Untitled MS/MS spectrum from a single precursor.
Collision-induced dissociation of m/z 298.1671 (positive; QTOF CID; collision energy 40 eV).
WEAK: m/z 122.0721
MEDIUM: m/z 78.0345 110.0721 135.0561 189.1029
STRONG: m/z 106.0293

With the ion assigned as [M+H]+, the free molecule has mass 298.1671 - 1.0073 = 297.1598.
Exam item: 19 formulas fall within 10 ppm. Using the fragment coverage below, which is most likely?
C13H20FN5O2 -0.9 ppm, 100%
C14H24N3O2P -2.7 ppm, 100%
C16H19N5O +2.9 ppm, 100%
C10H21F2N5O3 -4.8 ppm, 100%
Candidate C16H19N5O preferred (+2.9 ppm, RDBE 10); candidates such as C13H20FN5O2 achieve the same coverage only with more heteroatom kinds.
Taking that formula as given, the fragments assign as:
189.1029 C11H13N2O+, loss of C5H7N3
135.0561 C7H7N2O+, loss of C9H13N3
122.0721 C6H8N3+, loss of C10H12N2O
110.0721 C5H8N3+, loss of C11H12N2O
106.0293 C6H4NO+, loss of C10H16N4
78.0345 C5H4N+, loss of C11H16N4O
Substructure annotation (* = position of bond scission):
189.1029 *C1CCN(C(=O)c2ccncc2)CC1
122.0721 *C(*)Nc1ccc(C)nn1
110.0721 *Nc1ccc(C)nn1
106.0293 *C(=O)c1ccncc1
Conclusion: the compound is Cc1ccc(NC2CCN(C(=O)c3ccncc3)CC2)nn1, formula C16H19N5O.
